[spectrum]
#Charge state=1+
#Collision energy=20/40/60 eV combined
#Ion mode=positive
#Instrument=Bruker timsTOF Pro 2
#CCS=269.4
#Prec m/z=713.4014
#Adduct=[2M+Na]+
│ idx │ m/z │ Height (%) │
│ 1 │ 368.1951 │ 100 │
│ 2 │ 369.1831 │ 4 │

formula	C19H27N3O3
precursor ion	C38H54N6NaO6+
rdbe	8
